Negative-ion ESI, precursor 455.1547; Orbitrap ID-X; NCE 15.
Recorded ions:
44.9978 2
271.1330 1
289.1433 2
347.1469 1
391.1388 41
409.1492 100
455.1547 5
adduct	[M+HCOO]-
formula	C20H26O9
class	Lipids and lipid-like molecules > Prenol lipids > Terpene lactones
smiles	CC1=CC(=O)C(O)C2(C)C1CC1OC(=O)C(O)C3(O)C4(C)OCC13C2C(O)C4O
name	Bruceine D
